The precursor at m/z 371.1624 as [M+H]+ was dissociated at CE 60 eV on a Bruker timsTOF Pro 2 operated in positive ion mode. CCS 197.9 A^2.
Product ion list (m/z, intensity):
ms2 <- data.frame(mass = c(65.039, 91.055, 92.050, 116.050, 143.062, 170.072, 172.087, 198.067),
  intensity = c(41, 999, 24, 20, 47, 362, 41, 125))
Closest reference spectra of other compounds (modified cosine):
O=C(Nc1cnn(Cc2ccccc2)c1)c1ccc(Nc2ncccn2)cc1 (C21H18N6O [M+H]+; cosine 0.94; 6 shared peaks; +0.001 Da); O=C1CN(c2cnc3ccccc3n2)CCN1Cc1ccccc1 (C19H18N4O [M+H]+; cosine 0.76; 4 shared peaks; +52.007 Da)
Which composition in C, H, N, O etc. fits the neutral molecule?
C21H18N6O
Annotate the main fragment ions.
198.067 C11H8N3O+; 172.087 C10H10N3+; 170.072 C10H8N3+; 91.055 C7H7+
Mass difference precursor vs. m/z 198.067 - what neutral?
C10H11N3
RDBE:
16
Deduced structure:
O=C(Nc1ccn(Cc2ccccc2)n1)c1ccc(Nc2ncccn2)cc1
